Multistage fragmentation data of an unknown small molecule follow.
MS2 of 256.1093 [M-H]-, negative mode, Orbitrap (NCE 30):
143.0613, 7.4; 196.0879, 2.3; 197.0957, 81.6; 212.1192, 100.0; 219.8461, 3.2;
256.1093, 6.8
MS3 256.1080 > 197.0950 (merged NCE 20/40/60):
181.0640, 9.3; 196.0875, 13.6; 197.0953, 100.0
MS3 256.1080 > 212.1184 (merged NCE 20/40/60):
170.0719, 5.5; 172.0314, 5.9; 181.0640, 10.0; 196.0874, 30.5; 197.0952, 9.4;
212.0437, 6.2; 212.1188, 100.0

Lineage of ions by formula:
C14H14N3O2- -(C2H3O2)-> C12H11N3-
C14H14N3O2- -(CO2)-> C13H14N3-
Give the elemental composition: C14H15N3O2. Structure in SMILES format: Cn1nc(C2CC2)c2c(C(=O)O)cc(C3CC3)nc21.
